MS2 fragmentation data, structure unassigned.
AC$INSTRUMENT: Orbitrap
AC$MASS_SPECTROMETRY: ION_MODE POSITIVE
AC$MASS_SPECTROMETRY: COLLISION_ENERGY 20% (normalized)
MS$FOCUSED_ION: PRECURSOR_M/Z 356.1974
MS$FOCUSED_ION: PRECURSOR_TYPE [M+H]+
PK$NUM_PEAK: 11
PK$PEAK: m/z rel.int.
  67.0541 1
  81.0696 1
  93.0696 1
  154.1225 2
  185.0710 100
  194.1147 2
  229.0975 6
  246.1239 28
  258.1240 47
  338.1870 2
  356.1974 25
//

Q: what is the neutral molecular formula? C20H25N3O3
Structure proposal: Cc1cc(C(=O)N2CCOC3(CCOCC3)CC2)ccc1-n1cccn1
